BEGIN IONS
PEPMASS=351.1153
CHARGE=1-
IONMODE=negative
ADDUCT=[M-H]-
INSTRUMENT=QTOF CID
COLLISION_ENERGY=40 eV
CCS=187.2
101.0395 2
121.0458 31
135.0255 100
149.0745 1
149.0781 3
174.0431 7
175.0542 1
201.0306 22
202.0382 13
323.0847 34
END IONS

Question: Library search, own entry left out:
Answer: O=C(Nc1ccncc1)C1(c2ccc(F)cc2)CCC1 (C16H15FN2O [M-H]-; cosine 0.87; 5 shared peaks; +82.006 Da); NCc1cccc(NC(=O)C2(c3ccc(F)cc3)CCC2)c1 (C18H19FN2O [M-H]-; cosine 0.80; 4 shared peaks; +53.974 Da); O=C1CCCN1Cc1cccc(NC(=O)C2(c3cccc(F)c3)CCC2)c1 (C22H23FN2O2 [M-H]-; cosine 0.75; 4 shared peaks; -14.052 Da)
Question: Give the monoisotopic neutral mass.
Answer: 352.1223
Question: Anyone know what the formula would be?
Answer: C20H17FN2O3
Question: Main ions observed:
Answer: 323.0847 C18H12FN2O3-; 202.0382 C10H6N2O3-; 201.0306 C10H5N2O3-; 135.0255 C8H4FO-; 121.0458 C8H6F-
Question: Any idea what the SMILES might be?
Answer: CN1C(=O)c2ccc(NC(=O)C3(c4cccc(F)c4)CCC3)cc2C1=O
Question: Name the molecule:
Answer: 1-(3-fluorophenyl)-N-(2-methyl-1,3-dioxo-2,3-dihydro-1H-isoindol-5-yl)cyclobutane-1-carboxamide
